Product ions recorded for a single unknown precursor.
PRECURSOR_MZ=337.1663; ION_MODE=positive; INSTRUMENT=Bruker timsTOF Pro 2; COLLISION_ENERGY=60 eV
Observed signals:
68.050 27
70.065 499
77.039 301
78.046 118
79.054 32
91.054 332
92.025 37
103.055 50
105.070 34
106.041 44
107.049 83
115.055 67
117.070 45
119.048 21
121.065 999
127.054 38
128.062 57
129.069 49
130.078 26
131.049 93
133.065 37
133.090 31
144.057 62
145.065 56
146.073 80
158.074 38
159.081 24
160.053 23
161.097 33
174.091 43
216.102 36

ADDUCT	[M+H]+
NEUTRAL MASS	336.1586
PRECURSOR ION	C19H21N4O2+
FRAGMENTS	121.065 C8H9O+, 91.054 C7H7+, 78.046 C6H6+, 77.039 C6H5+, 70.065 C4H8N+
DIAGNOSTIC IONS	91.054 = benzyl/tropylium; 77.039 = phenyl; 70.065 = pyrrolinium (proline/pyrrolidine immonium)
FORMULA	C19H20N4O2
RDBE	12
GROUPS	amide; methoxy; benzene ring; pyrrolidine
SMILES	COc1ccc(C2CCCN2C(=O)Cn2nnc3ccccc32)cc1
